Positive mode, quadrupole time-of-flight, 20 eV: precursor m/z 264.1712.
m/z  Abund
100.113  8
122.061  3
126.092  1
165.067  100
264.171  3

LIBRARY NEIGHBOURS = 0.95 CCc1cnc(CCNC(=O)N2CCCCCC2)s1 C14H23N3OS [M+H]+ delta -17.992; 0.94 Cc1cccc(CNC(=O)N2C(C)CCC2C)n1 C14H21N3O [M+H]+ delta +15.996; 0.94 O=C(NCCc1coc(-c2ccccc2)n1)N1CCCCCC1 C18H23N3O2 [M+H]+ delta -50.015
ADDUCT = [M+H]+
CANDIDATE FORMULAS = C7H21N9S (-0.5 ppm), C14H21N3O2 (+2.1 ppm), C13H26ClNO2 (-4.9 ppm), C7H18FN9O (+7.9 ppm); 7 CHNOPSFCl formulas within 10 ppm
FORMULA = C14H21N3O2
SMILES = COc1ccnc(CNC(=O)N2CCCCCC2)c1
